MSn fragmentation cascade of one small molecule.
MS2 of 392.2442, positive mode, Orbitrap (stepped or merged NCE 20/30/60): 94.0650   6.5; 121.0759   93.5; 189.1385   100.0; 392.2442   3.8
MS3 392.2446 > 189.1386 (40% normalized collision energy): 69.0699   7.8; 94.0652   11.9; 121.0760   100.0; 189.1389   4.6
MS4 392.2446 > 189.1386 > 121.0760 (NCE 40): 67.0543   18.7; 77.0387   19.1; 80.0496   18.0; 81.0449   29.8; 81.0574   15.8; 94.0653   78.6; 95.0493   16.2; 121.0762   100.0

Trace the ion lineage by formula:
C23H30N5O+ -(C11H13N3O)-> C12H17N2+ -(C5H8)-> C7H9N2+
{"adduct": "[M+H]+", "formula": "C23H29N5O", "smiles": "CC(C)(C#N)c1ccc(NC(=O)NC2CCCc3cn(C4CCCC4)nc32)cc1"}
